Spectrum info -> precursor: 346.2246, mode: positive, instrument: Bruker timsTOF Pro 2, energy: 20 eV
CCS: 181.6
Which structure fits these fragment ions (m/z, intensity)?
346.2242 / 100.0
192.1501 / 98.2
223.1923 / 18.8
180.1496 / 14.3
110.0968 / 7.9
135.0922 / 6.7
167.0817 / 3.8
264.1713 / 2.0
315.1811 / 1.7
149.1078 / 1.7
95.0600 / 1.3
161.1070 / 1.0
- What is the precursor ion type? [M+H]+
- Formula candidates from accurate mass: C9H29FN9O2P (+2.1 ppm), C18H27N5O2 (+2.5 ppm), C17H32ClN3O2 (-2.8 ppm); 18 CHNOPSFCl formulas within 10 ppm
- Proposed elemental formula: C18H27N5O2
- Key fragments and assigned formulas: 223.1923 C12H23N4+; 192.1501 C11H18N3+; 180.1496 C10H18N3+; 167.0817 C8H11N2O2+; 135.0922 C8H11N2+; 110.0968 C7H12N+
- How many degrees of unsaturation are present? 8
- Assigned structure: CN(CC1CCCN(C)C1c1cnn(C)c1)C(=O)NCc1ccoc1
